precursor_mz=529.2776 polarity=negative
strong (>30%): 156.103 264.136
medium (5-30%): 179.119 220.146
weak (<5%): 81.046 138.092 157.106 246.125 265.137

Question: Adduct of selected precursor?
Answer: [2M-H]-
Question: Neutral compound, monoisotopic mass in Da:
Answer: 265.1426
Question: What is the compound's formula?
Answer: C13H19N3O3
Question: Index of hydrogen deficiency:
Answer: 6
Question: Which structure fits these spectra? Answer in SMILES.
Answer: Cc1[nH]ncc1C(=O)N1CCCC(CCC(=O)O)C1
Question: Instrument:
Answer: Bruker timsTOF Pro 2
Question: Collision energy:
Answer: 60 eV
Question: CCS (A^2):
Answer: 226.7
